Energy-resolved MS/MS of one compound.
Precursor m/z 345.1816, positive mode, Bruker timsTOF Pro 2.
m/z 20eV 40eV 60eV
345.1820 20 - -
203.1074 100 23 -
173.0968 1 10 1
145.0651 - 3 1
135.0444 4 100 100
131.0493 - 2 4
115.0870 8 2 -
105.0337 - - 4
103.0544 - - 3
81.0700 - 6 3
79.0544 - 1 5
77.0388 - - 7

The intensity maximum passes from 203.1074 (C13H15O2+) at low energy to 135.0444 (C8H7O2+) at high energy.
1. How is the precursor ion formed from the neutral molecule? [M+H]+
2. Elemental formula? C19H24N2O4
3. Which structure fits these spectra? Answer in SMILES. O=C1NCCCC1NC(=O)C1(c2ccc3c(c2)OCO3)CCCCC1
4. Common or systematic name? 1-(1,3-dioxaindan-5-yl)-N-(2-oxopiperidin-3-yl)cyclohexane-1-carboxamide
